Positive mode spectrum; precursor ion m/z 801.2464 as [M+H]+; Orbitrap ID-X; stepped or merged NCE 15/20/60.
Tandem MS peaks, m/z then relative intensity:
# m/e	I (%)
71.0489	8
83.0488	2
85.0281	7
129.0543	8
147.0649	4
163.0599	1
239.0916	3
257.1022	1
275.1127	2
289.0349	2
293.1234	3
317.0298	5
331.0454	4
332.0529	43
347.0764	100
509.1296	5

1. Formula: C35H44O21
2. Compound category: Flavonoids / Flavonoid glycosides
3. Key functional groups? phenol, alcohol, methoxy, glycoside, benzene ring
4. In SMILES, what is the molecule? COc1cc(-c2oc3cc(O)c(OC)c(O)c3c(=O)c2OC2OC(COC3OC(C)C(O)C(O)C3O)C(O)C(O)C2OC2OC(C)C(O)C(O)C2O)ccc1O
